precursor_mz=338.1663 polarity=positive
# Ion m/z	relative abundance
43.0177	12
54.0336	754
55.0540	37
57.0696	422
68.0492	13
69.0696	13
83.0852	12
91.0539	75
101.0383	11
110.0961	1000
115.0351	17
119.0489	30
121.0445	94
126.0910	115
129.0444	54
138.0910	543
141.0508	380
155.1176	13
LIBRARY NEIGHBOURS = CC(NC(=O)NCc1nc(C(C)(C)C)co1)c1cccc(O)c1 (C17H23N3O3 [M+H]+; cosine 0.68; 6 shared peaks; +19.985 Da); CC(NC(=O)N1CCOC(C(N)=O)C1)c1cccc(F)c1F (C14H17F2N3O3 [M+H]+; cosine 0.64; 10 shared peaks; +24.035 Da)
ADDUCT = [M+H]+
FORMULA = C17H21F2N3O2
FRAGMENTS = 141.0508 C8H7F2+; 138.0910 C8H12NO+; 126.0910 C7H12NO+; 121.0445 C8H6F+; 110.0961 C7H12N+; 91.0539 C7H7+; 57.0696 C4H9+; 54.0336 C3H4N+
GROUPS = urea, benzene ring, aryl fluoride
SMILES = CC(NC(=O)NCc1nc(C(C)(C)C)co1)c1cccc(F)c1F
INSTRUMENT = Orbitrap ID-X
COLLISION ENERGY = 60% (normalized)
